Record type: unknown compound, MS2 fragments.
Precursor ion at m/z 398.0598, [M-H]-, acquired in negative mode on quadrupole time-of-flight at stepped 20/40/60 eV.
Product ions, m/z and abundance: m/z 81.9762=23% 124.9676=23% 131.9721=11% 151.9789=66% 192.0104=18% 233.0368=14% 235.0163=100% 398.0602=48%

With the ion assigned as [M-H]-, the free molecule has mass 398.0598 + 1.0073 = 399.0671.
204 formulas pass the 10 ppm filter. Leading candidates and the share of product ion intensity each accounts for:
C17H20Cl2N3O2P +0.1 ppm, 100%
C10H13F4N9S2 -0.2 ppm, 100%
C11H19Cl2F4N5S -0.9 ppm, 100%
C14H14F5N3O3S -1.3 ppm, 100%
C17H13F4N3O2S +1.5 ppm, 100%
Explained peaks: C17H13F4N3O2S ties C10H13F4N9S2. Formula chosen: C17H13F4N3O2S (+1.5 ppm, RDBE 11).
The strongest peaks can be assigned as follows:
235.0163 C8H6F3N2OS-, loss of C9H6FNO
192.0104 C7H5F3NS-, loss of C10H7FN2O2
151.9789 C4HF3NS-, loss of C13H11FN2O2
131.9721 C4F2NS-, loss of C13H12F2N2O2
81.9762 C3NS-, loss of C14H12F4N2O2
The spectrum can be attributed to 3-(2-fluorophenyl)-N-{1-[4-(trifluoromethyl)-1,3-thiazol-2-yl]propyl}-1,2-oxazole-5-carboxamide, C17H13F4N3O2S, CCC(NC(=O)c1cc(-c2ccccc2F)no1)c1nc(C(F)(F)F)cs1.
